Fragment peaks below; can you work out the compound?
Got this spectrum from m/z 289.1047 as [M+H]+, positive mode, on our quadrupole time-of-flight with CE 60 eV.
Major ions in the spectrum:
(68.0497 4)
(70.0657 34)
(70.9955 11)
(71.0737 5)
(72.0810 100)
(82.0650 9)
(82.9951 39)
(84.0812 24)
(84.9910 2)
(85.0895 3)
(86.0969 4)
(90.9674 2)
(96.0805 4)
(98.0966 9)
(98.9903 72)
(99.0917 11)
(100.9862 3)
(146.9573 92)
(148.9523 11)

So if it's [M+H]+, the molecule itself is 289.1047 - 1.0073 = 288.0974 Da.
Mass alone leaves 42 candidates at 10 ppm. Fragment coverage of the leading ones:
C12H20N2O2S2 +2.8 ppm, 96%
C8H16F3N4O2P +3.9 ppm, 77%
C9H19ClF2N4S -4.4 ppm, 87%
The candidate C12H20N2O2S2 wins on explained fragment intensity; error +2.8 ppm, RDBE 4.
Sub-formulas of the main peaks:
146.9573 C4H3O2S2+, loss of C8H18N2
99.0917 C5H11N2+, loss of C7H10O2S2
84.0812 C5H10N+, loss of C7H11NO2S2
82.9951 C4H3S+, loss of C8H18N2O2S
82.0650 C5H8N+, loss of C7H13NO2S2
72.0810 C4H10N+, loss of C8H11NO2S2
70.0657 C4H8N+, loss of C8H13NO2S2
Annotated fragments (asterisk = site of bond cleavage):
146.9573 *S(=O)(=O)c1cccs1
82.9951 *c1cccs1
The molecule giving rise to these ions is CCC1CN(C)CCCN1S(=O)(=O)c1cccs1 (C12H20N2O2S2).
